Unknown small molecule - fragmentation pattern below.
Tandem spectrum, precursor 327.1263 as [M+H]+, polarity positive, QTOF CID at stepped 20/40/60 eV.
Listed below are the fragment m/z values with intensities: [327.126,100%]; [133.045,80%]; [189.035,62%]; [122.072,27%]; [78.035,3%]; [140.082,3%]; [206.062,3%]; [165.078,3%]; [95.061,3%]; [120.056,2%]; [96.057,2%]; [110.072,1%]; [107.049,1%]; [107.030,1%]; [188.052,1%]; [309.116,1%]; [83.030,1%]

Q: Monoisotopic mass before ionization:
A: 326.1179
Q: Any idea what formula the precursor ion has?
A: C17H16FN4O2+
Q: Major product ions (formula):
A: 189.035 C11H6FO2+; 133.045 C9H6F+; 122.072 C6H8N3+
Q: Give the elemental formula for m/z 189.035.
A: C11H6FO2+
Q: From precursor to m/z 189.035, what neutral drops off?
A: C6H10N4
Q: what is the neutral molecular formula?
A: C17H15FN4O2
Q: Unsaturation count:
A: 12
Q: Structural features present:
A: amide, benzene ring, furan, aryl fluoride
Q: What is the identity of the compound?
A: 5-(2-fluorophenyl)-N-{5H,6H,7H,8H-[1,2,4]triazolo[1,5-a]pyridin-6-yl}furan-2-carboxamide
Q: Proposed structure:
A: O=C(NC1CCc2ncnn2C1)c1ccc(-c2ccccc2F)o1
